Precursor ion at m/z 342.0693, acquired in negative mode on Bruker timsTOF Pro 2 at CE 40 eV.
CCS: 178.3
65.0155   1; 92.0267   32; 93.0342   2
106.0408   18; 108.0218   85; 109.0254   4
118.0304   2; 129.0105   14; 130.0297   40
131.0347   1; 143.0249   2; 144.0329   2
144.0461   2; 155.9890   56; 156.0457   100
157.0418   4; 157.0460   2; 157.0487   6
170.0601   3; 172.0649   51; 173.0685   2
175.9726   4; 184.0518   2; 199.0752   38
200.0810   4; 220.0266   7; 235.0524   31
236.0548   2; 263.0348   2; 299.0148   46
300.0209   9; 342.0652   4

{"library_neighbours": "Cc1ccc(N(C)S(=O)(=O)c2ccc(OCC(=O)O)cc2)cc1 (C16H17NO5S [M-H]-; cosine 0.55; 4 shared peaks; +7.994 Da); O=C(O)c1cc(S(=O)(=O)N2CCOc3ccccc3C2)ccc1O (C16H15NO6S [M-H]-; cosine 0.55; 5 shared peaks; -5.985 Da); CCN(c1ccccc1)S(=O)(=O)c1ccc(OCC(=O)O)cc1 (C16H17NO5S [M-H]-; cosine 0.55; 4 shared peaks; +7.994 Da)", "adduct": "[M-H]-", "neutral_mass": "343.0757", "candidate_formulas": "C8H13F3N7O3P (-1.1 ppm), C14H18ClN3O3S (+2.4 ppm), C10H14FN9S2 (-9.3 ppm); 96 CHNOPSFCl formulas within 10 ppm", "formula": "C14H18ClN3O3S", "smiles": "Cc1nn(C)c(NS(=O)(=O)c2ccc(OC(C)C)cc2)c1Cl"}
